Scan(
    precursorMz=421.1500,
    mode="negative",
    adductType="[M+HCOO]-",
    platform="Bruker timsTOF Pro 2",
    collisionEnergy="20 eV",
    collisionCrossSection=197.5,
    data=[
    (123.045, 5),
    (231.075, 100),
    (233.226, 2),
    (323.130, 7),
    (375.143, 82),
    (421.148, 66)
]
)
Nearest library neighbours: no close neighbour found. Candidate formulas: C19H19F3N4O (+1.9 ppm), C19H27F3S2 (+3.1 ppm), C14H26F2O9 (-7.2 ppm), C15H30F2O4S2 (-9.5 ppm); 104 CHNOPSFCl formulas within 10 ppm. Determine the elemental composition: C19H19F3N4O. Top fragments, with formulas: 375.143 C19H18F3N4O-; 323.130 C18H16FN4O-; 231.075 C10H10F3N2O-. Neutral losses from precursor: CH2O2 (formic acid from the adduct) to 375.143. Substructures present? urea; benzene ring; pyridine; imidazole; trifluoromethyl. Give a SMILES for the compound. CC(NC(=O)NCCc1cn2ccccc2n1)c1cccc(C(F)(F)F)c1.
